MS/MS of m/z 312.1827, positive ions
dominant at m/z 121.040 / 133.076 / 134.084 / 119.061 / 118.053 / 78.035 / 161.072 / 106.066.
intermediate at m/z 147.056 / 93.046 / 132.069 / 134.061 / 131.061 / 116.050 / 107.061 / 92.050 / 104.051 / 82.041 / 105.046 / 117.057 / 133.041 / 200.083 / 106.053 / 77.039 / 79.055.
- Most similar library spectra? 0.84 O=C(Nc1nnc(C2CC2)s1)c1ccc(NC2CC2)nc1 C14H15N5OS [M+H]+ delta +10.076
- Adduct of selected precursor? [M+H]+
- What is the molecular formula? C17H21N5O
- Fragment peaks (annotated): 161.072 C9H9N2O+; 134.084 C8H10N2+; 133.076 C8H9N2+; 121.040 C6H5N2O+; 119.061 C7H7N2+; 118.053 C7H6N2+; 106.066 C7H8N+; 78.035 C5H4N+
- Structure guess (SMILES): N(c1ccc(C(=O)Nc2cnn(C(C)C3CC3)c2)cn1)C1CC1
- Which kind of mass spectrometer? Bruker timsTOF Pro 2
- Collision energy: 60 eV
- CCS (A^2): 186.5
